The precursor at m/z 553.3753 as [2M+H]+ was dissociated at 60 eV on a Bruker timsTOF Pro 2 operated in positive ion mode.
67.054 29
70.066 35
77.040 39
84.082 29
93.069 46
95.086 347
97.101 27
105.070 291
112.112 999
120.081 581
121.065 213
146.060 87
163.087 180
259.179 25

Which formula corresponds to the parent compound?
C16H24N2O2
SMILES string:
CCC1(CNC(=O)NCc2cccc(CO)c2)CCC1
